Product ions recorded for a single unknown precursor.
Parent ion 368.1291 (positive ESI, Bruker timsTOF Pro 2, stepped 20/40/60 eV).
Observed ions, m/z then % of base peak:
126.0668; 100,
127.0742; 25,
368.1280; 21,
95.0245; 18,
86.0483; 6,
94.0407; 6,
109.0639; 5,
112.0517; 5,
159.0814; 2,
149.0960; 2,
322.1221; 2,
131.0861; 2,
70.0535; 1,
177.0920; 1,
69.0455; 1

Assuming [M+H]+, what neutral mass results? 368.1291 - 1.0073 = 367.1218 Da.
98 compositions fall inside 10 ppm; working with C16H21N3O5S (+4.4 ppm; RDBE 8).
Subformula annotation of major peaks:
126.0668 C5H8N3O+, loss of C11H14O4S
112.0517 C4H6N3O+, loss of C12H16O4S
95.0245 C4H3N2O+, loss of C12H19NO4S
94.0407 C4H4N3+, loss of C12H18O5S
Observed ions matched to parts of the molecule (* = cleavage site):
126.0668 *Nc1cn(C)nc1OC
94.0407 *Nc1cn(C)nc1*
Hence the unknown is COc1nn(C)cc1NS(=O)(=O)c1c(C)cc(C)c(CC(=O)O)c1C, corresponding to C16H21N3O5S.
